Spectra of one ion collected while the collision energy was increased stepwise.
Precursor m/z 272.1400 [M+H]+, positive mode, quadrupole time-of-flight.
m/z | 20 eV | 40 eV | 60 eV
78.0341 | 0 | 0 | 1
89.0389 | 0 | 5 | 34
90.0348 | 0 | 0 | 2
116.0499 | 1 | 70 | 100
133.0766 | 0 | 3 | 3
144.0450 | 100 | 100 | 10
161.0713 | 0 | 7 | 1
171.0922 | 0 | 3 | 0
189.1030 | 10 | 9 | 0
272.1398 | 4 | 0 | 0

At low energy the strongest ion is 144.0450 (C9H6NO+), but at high energy 116.0499 (C8H6N+) outgrows it.
Question: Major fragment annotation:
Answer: 144.0450 C9H6NO+; 116.0499 C8H6N+
Question: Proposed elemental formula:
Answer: C15H17N3O2
Question: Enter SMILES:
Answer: NC(=O)C1CN(C(=O)c2ccc3cc[nH]c3c2)CC1C
